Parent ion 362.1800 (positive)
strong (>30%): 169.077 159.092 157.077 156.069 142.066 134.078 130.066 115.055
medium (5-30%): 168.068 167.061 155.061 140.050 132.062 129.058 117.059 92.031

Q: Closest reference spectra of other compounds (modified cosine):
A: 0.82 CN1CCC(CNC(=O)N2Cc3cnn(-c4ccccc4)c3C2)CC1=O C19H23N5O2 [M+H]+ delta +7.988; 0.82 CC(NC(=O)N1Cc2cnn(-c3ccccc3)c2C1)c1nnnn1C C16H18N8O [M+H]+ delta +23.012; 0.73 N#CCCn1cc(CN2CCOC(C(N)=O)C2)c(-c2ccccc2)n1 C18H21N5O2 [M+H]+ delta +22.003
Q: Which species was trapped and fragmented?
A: [M+H]+
Q: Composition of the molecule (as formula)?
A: C18H21F2N5O
Q: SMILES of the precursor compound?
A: O=C(NC1CCN(CC(F)F)C1)N1Cc2cnn(-c3ccccc3)c2C1
Q: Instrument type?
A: Bruker timsTOF Pro 2
Q: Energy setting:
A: 60 eV
Q: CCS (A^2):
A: 190.4
